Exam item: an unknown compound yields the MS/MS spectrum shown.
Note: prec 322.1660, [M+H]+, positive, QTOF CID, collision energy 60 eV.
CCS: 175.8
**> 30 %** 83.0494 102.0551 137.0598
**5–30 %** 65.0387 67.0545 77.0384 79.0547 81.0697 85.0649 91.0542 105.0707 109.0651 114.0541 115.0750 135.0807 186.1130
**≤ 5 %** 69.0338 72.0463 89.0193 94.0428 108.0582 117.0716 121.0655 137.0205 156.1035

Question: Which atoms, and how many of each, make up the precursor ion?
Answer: C17H24NO5+
Question: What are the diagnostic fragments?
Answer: 91.0542 = benzyl/tropylium, 77.0384 = phenyl
Question: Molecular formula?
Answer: C17H23NO5
Question: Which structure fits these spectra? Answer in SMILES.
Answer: C1c2ccc(OC)cc2OCCN1C(=O)COCC1CCOC1
